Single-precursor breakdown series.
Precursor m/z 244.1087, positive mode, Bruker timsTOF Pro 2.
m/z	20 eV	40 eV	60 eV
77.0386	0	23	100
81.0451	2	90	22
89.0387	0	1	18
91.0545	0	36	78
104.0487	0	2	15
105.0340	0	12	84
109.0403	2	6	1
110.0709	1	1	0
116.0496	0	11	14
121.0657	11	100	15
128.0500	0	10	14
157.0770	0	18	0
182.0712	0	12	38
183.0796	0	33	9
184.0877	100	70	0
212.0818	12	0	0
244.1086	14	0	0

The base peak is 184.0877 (C11H10N3+) when the collision energy is low and 77.0386 (C6H5+) when it is high.
Question: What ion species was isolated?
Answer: [M+H]+
Question: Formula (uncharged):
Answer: C13H13N3O2
Question: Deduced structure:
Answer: COC(C(=O)Nc1cnccn1)c1ccccc1
